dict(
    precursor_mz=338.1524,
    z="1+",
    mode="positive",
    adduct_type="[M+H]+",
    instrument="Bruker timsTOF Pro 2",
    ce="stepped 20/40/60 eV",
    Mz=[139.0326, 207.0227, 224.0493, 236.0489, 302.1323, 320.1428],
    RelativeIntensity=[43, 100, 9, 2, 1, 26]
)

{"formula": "C16H23N3O3S", "smiles": "CCC(C)C(C)(O)CNC(=O)c1cnc2sc(C)c(C)n2c1=O"}
